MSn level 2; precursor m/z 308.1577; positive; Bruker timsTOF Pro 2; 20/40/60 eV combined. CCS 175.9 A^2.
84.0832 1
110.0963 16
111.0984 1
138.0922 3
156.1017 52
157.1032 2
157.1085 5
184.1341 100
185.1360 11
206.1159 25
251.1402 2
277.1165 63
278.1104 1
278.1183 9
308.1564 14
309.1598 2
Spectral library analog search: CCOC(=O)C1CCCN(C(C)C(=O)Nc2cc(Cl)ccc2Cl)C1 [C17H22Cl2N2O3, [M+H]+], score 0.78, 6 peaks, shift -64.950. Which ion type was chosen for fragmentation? [M+Na]+. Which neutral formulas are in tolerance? C11H25F2N3OS (-0.6 ppm), C13H23N3O4 (-1.3 ppm), C14H24FN3S (+3.4 ppm), C10H24FN3O5 (-5.3 ppm), C12H26F2NO2P (+5.5 ppm); 12 CHNOPSFCl formulas within 10 ppm. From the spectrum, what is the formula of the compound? C13H23N3O4. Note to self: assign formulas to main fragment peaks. 277.1165 C12H18N2NaO4+, 206.1159 C10H17NNaO2+, 184.1341 C10H18NO2+, 156.1017 C8H14NO2+, 110.0963 C7H12N+. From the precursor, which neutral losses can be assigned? CH5N (methylamine) to 277.1165. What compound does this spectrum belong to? ethyl 1-{1-[(methylcarbamoyl)amino]-1-oxopropan-2-yl}piperidine-3-carboxylate. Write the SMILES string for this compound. CCOC(=O)C1CCCN(C(C)C(=O)NC(=O)NC)C1.
